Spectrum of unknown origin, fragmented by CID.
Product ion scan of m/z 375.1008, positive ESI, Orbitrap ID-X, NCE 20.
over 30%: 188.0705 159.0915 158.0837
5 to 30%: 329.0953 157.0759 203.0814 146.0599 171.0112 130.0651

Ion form [M+H]+; neutral M computed as 375.1008 - 1.0073 = 374.0935.
Candidate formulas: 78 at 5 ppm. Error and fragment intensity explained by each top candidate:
C18H18N2O5S -0.3 ppm, 100%
C16H12F2N6O3 -1.0 ppm, 100%
C11H18N8O3S2 -2.2 ppm, 100%
C17H16FN4O3P -2.4 ppm, 100%
Fragments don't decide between C18H18N2O5S and C16H12F2N6O3 here. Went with C18H18N2O5S (-0.3 ppm, RDBE 11).
Key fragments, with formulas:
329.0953 C17H17N2O3S+, loss of formic acid (or H2O + CO) (CH2O2)
188.0705 C11H10NO2+, loss of C7H9NO3S
159.0915 C10H11N2+, loss of C8H8O5S; tryptophan immonium
158.0837 C10H10N2+, loss of C8H9O5S
157.0759 C10H9N2+, loss of C8H10O5S
Fragment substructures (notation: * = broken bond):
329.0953 *C(Cc1c[nH]c2ccccc12)NS(=O)(=O)c1ccc(OC)cc1
188.0705 *C(Cc1c[nH]c2ccccc12)C(=O)O
159.0915 *NC(*)Cc1c[nH]c2ccccc12
158.0837 *NC(*)Cc1c[nH]c2ccccc12
Answer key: N-[(4-methoxyphenyl)sulfonyl]tryptophan (C18H18N2O5S); SMILES COc1ccc(S(=O)(=O)NC(Cc2c[nH]c3ccccc23)C(=O)O)cc1
